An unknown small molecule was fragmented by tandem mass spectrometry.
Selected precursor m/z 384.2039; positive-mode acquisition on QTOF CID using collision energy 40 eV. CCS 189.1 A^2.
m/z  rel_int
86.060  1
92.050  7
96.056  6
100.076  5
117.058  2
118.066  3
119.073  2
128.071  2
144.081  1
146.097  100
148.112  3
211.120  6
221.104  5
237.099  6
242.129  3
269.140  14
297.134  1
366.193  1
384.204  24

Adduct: [M+H]+
Neutral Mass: 383.1957
Formula: C20H25N5O3
Rdbe: 11
Groups: amide; pyridine; morpholine; pyrazole
Smiles: O=C(Cn1ccc(NC(=O)C2(c3cccnc3)CCCC2)n1)N1CCOCC1
